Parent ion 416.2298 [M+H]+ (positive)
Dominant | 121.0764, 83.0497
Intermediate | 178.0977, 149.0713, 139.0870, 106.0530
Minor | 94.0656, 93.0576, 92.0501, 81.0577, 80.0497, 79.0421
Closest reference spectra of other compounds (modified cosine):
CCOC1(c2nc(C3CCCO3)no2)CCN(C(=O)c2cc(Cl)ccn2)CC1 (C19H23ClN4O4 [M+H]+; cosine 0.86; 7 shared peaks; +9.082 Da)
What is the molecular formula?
C21H29N5O4
Can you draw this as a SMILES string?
CCOC1(c2nc(C3CCCO3)no2)CCN(C(=O)c2cc(N(C)C)ccn2)CC1
Instrument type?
Bruker timsTOF Pro 2
Collision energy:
60 eV
CCS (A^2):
197.6
